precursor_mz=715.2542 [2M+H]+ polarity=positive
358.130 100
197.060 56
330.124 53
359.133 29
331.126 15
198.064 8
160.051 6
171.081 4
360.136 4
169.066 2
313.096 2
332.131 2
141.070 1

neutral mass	357.1226
formula	C20H15N5O2
fragments	358.130 C20H16N5O2+; 197.060 C13H9O2+; 171.081 C12H11O+
smiles	O=C(Nc1cccc(-c2nnn[nH]2)c1)c1cccc(Oc2ccccc2)c1
instrument	Bruker timsTOF Pro 2
collision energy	stepped 20/40/60 eV
ccs	261.9
